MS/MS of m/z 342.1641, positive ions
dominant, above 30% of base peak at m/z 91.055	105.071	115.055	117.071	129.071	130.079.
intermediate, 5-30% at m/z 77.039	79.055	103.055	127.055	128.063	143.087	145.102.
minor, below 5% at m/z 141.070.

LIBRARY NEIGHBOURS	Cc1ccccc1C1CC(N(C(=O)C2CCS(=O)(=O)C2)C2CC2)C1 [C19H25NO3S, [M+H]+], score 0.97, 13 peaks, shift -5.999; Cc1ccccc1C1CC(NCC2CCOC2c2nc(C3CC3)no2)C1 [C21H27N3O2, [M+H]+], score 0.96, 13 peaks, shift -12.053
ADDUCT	[M+H]+
CANDIDATE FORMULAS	C19H23N3OS (+1.9 ppm), C14H18F3N7 (-2.2 ppm), C18H25ClFNO2 (+3.0 ppm), C15H23N3O6 (-5.5 ppm), C13H26Cl2FN5 (+5.6 ppm); 43 CHNOPSFCl formulas within 10 ppm
FORMULA	C19H23N3OS
FRAGMENTS	130.079 C10H10+; 129.071 C10H9+; 117.071 C9H9+; 115.055 C9H7+; 105.071 C8H9+
SMILES	CCc1nnsc1C(=O)N(C1CC1)C1CC(c2ccccc2C)C1
INSTRUMENT	Bruker timsTOF Pro 2
COLLISION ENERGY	60 eV
CCS	187.6
